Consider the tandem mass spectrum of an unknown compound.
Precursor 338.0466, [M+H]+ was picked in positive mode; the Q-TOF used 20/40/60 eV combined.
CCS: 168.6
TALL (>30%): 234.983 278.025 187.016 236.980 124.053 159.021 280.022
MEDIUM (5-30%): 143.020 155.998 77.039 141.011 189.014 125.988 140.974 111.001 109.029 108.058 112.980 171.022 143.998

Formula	C12H16ClNO6S
Smiles	Clc1cc(S(=O)(=O)N(C)CCC(=O)O)c(OC)cc1OC
Name	3-(N-methyl-5-chloro-2,4-dimethoxybenzenesulfonamido)propanoic acid
